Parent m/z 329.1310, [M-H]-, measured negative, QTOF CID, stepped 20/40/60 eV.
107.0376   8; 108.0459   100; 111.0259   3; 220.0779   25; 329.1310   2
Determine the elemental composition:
C18H19FN2O3
Inferred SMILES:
c1cc(O)c(C(=O)N2CCC(Oc3ccncc3C)CC2)c(F)c1
